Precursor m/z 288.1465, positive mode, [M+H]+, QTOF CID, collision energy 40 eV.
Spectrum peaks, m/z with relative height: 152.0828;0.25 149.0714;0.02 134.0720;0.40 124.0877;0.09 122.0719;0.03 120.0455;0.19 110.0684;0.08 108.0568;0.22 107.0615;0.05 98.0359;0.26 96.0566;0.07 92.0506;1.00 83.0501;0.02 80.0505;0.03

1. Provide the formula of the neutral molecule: C14H17N5O2
2. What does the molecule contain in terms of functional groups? amide; pyridine
3. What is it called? 3-methyl-N-{[(2R,5S)-5-(1H-1,2,4-triazol-5-yl)oxolan-2-yl]methyl}pyridine-2-carboxamide
4. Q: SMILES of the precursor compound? Cc1cccnc1C(=O)NCC1CCC(c2ncn[nH]2)O1
